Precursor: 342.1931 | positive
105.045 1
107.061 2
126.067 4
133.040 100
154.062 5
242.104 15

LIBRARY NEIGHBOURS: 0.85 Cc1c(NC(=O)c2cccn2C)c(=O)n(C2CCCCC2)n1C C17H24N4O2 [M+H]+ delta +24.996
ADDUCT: [M+H]+
CANDIDATE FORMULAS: C15H24FN5O3 (-1.4 ppm), C18H23N5O2 (+1.9 ppm), C14H28FNO7 (+2.5 ppm), C16H33Cl2NO2 (-8.8 ppm), C18H28FNO2S (+9.8 ppm); 33 CHNOPSFCl formulas within 10 ppm
FORMULA: C18H23N5O2
FRAGMENTS: 242.104 C12H12N5O+; 154.062 C6H8N3O2+; 133.040 C7H5N2O+; 126.067 C5H8N3O+
SMILES: Cc1c(NC(=O)c2ccc(C#N)n2C)c(=O)n(C2CCCCC2)n1C
INSTRUMENT: Bruker timsTOF Pro 2
COLLISION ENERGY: 40 eV
CCS: 190.0
